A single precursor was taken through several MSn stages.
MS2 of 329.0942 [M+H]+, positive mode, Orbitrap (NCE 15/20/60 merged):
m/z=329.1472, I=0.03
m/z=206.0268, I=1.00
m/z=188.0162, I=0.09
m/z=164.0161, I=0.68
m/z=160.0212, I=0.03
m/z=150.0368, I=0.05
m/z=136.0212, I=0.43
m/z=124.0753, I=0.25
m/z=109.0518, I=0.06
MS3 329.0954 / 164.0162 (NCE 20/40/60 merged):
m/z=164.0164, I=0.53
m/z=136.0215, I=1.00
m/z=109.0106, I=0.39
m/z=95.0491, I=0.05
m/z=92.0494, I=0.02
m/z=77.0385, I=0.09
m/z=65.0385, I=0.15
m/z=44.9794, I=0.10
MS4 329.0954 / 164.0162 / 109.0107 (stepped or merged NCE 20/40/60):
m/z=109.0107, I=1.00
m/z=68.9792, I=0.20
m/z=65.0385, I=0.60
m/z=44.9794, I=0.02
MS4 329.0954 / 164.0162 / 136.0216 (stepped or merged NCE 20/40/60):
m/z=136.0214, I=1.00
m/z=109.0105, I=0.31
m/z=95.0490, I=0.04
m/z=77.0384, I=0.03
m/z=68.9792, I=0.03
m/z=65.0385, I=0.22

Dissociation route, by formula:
C17H17N2O3S+, minus C9H11NO2 gives C8H6NOS+, minus C2HNO gives C6H5S+
C17H17N2O3S+, minus C9H11NO2 gives C8H6NOS+, minus CO gives C7H6NS+
1. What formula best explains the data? C17H16N2O3S
2. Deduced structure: COc1ccccc1NC(=O)CC1Sc2ccccc2NC1=O
3. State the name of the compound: N-(2-methoxyphenyl)-2-(3-oxo-3,4-dihydro-2H-1,4-benzothiazin-2-yl)acetamide
